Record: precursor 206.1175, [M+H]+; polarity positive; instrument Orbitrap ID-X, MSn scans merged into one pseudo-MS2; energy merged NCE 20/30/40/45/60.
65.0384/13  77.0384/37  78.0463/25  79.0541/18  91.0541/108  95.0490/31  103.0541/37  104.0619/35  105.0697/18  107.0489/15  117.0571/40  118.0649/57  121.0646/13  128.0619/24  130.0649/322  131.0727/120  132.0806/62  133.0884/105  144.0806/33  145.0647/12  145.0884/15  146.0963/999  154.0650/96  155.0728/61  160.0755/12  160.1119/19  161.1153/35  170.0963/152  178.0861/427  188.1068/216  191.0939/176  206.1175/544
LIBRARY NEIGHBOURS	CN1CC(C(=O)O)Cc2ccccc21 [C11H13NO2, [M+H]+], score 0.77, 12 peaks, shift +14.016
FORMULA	C12H15NO2
RDBE	6
SMILES	C1Cc2cc(CC(=O)O)ccc2N(C)C1
